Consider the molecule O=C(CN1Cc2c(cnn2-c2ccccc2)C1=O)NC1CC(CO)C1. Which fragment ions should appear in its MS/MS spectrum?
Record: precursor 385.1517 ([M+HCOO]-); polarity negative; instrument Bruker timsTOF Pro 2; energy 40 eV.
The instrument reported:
[116.051 (27)  124.028 (23) [C5H4N2O2-]  133.040 (21) [C7H5N2O-]  143.060 (48) [C9H7N2-]  157.076 (64) [C10H9N2-]  182.070 (108)  185.073 (81) [C11H9N2O-]  196.052 (206) [C11H6N3O-]  197.059 (123)  210.067 (1000) [C12H8N3O-]  212.083 (71) [C12H10N3O-]  266.126 (22)  281.109 (48)  339.146 (161) [C18H19N4O3-]]
Ion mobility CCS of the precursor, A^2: 188.1
